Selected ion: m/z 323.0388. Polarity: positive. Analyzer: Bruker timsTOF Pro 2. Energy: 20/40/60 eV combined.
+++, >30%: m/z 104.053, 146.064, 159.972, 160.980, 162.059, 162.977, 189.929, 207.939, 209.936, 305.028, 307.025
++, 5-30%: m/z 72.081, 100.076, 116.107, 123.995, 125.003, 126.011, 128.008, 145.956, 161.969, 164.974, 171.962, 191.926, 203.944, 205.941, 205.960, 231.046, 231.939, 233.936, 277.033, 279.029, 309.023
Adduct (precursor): [M+H]+. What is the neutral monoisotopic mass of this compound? 322.0310. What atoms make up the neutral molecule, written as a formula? C12H16Cl2N2O2S. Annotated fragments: 305.028 C12H15Cl2N2OS+; 207.939 C6H4Cl2NOS+; 162.059 C6H12NO2S+; 159.972 C6H4Cl2N+; 146.064 C6H12NOS+. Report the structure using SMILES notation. C(C(=O)N(CC)CC)S(=O)Cc1ncc(Cl)cc1Cl.
